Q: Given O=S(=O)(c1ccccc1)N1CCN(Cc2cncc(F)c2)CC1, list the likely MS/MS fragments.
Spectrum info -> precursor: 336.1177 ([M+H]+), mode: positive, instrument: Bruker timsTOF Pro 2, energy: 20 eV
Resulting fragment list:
225.0694 / 100 <C10H13N2O2S+>; 112.0561 / 94 <C6H7FN+>; 336.1177 / 93 <C16H19FN3O2S+>; 83.0609 / 15 <C4H7N2+>; 84.0685 / 14 <C4H8N2+>; 195.1170 / 14; 153.0826 / 13 <C8H10FN2+>; 110.0402 / 4 <C6H5FN+>
